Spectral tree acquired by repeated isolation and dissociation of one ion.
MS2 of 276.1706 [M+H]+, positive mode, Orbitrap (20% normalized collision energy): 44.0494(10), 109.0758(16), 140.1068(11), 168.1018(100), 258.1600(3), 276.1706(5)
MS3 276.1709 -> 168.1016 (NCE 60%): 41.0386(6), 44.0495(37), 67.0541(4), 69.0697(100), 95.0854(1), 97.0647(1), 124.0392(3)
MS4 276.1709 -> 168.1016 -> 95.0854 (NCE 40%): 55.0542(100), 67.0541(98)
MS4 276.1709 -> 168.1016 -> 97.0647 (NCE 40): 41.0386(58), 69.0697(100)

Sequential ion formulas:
C15H22N3O2+ -(C6H8N2)-> C9H14NO2+ -(C3H5NO)-> C6H9O+
Formula: C15H21N3O2
Smiles: Cc1ccnc(NC(=O)CN(C)C(=O)C2CCCC2)c1
